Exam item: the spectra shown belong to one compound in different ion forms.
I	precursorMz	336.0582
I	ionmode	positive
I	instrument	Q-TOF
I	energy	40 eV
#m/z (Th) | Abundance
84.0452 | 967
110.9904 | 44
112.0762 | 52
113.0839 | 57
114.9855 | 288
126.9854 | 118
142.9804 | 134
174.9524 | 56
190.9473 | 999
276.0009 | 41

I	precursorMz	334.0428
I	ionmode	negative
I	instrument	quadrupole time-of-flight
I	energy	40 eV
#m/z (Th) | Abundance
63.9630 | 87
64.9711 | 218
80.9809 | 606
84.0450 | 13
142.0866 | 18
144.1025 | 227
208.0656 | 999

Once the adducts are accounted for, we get 335.0509 from 336.0582 as [M+H]+, 335.0501 from 334.0428 as [M-H]-.
1. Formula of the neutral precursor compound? C12H17NO6S2
2. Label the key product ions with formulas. from the [M-H]- precursor, 208.0656 C7H14NO4S-, 144.1025 C7H14NO2-, 80.9809 C4HS-, 64.9711 HO2S-, 63.9630 O2S-
3. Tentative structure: C(COC)C1COCCN1S(=O)(=O)c1cc(C(=O)O)cs1
4. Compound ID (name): 5-{[3-(2-methoxyethyl)morpholin-4-yl]sulfonyl}thiophene-3-carboxylic acid
